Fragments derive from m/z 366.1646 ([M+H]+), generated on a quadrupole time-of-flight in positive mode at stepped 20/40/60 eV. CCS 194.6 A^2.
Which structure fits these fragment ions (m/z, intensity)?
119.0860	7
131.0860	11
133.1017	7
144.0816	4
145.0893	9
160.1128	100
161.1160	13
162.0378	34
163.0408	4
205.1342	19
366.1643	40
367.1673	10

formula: C21H23N3OS
smiles: Cc1ccc2c(c1)CCN(CC(=O)NCCc1nc3ccccc3s1)C2
